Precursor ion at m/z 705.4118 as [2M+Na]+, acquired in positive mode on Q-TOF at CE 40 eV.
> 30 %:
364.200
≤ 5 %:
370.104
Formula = C20H27N3O2
